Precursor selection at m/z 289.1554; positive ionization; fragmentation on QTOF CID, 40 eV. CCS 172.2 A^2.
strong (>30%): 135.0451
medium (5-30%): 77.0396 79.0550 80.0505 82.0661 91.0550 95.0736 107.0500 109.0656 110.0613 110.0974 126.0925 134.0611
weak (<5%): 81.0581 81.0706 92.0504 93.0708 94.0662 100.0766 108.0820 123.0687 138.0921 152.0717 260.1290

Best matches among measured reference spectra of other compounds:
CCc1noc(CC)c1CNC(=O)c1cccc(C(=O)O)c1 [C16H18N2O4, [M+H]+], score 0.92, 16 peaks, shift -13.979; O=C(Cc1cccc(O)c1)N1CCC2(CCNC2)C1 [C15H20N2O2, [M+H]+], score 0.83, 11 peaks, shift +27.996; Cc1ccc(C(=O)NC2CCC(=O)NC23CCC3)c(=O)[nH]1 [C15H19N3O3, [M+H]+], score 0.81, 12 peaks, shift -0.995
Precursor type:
[M+H]+
Neutral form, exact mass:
288.1474
Candidate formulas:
C16H20N2O3 (+2.5 ppm), C14H17FN6 (-6.1 ppm), C16H20F4 (-6.9 ppm); 20 CHNOPSFCl formulas within 10 ppm
What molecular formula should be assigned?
C16H20N2O3
Label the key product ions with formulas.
135.0451 C8H7O2+; 107.0500 C7H7O+; 82.0661 C5H8N+
Best-matching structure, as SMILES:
CCc1noc(CC)c1CNC(=O)c1ccc(O)cc1C
